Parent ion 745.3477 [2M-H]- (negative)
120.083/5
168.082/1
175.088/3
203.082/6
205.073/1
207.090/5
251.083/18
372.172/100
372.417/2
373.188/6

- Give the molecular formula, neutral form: C23H23N3O2
- What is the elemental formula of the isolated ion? C46H45N6O4-
- Translate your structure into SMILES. n1c(-c2ccccc2)ccc(C(=O)NCC(=O)Nc2ccccc2CC)c1C
- MS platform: Bruker timsTOF Pro 2
- CE: stepped 20/40/60 eV
- Collision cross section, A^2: 276.3
